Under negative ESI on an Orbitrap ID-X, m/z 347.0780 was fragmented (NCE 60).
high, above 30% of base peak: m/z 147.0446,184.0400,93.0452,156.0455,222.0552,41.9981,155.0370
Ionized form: [M+Cl]-
Which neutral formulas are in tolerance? C15H15F3N2O2 (+0.1 ppm), C13H12N8O2 (+0.9 ppm), C20H18ClF (+1.6 ppm), C7H18Cl2N10 (-2.2 ppm), C18H17FN2S (-3.4 ppm); 29 CHNOPSFCl formulas within 5 ppm
Neutral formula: C15H15F3N2O2
What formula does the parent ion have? C15H15ClF3N2O2-
Major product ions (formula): 156.0455 C10H6NO-; 147.0446 C9H7O2-; 93.0452 C5H5N2-; 41.9981 CNO-
Which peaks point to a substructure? 41.9981 = cyanate
Which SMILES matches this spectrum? N#CCCCNC(=O)C1Cc2ccccc2OC1C(F)(F)F
